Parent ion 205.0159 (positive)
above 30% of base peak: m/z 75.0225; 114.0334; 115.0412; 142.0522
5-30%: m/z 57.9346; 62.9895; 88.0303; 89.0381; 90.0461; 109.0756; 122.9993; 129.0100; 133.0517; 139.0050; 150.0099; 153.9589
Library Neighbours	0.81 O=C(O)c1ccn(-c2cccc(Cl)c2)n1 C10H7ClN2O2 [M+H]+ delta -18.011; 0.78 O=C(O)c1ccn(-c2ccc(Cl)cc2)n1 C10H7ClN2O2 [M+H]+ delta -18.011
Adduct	[M+H-H2O]+
Formula	C10H7ClN2O2
Precursor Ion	C10H6ClN2O+
Smiles	c1cccc(-n2ccc(C(=O)O)n2)c1Cl
Name	1-(2-chlorophenyl)-1H-pyrazole-3-carboxylic acid
Instrument	Orbitrap ID-X
Collision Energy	60% (normalized)
